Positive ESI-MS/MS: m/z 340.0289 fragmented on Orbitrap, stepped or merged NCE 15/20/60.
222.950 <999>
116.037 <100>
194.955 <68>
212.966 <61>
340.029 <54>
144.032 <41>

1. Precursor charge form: [M+H]+
2. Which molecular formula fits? C13H14BrN3O3
3. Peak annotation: 222.950 C8H4BrN2O+; 194.955 C7H4BrN2+; 144.032 C8H4N2O+; 116.037 C7H4N2+
4. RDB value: 8
5. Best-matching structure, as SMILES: O=C(NCC1COCCO1)c1cnn2cccc(Br)c12
